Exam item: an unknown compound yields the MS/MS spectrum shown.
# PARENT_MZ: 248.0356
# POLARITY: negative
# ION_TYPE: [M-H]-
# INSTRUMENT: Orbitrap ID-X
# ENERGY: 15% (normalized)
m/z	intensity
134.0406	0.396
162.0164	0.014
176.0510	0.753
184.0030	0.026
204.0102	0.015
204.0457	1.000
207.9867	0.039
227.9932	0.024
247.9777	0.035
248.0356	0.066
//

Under [M-H]-, neutral M equals 248.0356 + 1.0073 = 249.0429 Da.
Searched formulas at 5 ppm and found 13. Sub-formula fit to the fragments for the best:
C13H9F2NS +2.0 ppm, 19%
C8H13ClN3O2P -2.1 ppm, 45%
C10H10F3NOS -2.6 ppm, 52%
C12H8FNO4 -3.5 ppm, 96%
C12H8FNO4 explains m/z 204.0457 as C11H7FNO2-, a fragment for which C10H10F3NOS has no subformula.
The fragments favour C12H8FNO4 (-3.5 ppm; RDBE 9).
Assign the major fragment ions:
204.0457 C11H7FNO2-, loss of carbon dioxide (CO2)
176.0510 C10H7FNO-, loss of C2O3
Which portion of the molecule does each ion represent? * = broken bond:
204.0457 *c1coc(C(=O)Nc2cccc(F)c2)c1
Candidate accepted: O=C(O)c1coc(C(=O)Nc2cccc(F)c2)c1, C12H8FNO4.
